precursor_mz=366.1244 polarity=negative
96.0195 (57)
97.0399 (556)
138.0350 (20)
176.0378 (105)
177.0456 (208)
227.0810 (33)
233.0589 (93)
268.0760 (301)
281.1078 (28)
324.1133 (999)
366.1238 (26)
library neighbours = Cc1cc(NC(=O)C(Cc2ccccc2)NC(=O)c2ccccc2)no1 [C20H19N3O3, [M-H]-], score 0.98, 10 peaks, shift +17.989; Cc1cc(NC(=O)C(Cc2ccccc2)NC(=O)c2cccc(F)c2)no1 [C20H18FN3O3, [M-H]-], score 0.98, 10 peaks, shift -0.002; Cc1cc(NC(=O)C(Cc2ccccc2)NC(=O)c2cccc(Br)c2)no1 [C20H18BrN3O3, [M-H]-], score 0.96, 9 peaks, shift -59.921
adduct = [M-H]-
formula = C20H18FN3O3
fragments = 324.1133 C18H15FN3O2-; 233.0589 C16H9O2-; 227.0810 C13H11N2O2-; 97.0399 C4H5N2O-
smiles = c1(C(=O)NC(Cc2ccccc2)C(=O)Nc2cc(C)on2)ccc(F)cc1
instrument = Orbitrap ID-X
collision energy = NCE 20
